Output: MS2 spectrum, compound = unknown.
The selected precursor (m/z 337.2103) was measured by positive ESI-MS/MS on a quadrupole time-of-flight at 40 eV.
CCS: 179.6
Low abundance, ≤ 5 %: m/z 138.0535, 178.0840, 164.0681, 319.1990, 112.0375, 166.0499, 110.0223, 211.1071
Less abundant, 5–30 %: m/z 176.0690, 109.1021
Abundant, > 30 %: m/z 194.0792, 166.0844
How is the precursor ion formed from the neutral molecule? [M+H]+
Precursor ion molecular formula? C16H28F3N2O2+
Ion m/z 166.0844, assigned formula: C7H11F3N+
Suggest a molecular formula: C16H27F3N2O2
SMILES: O=C(NCC1(O)CCCCCC1)C1CCN(CC(F)(F)F)CC1
